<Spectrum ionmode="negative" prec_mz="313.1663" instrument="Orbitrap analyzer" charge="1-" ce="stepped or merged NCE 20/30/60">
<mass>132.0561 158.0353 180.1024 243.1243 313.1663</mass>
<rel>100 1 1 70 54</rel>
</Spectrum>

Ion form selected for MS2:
[M-H]-
Formula:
C17H22N4O2
Please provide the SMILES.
CCCC(=O)N1CCCCC1C(=O)Nc1nc2ccccc2[nH]1
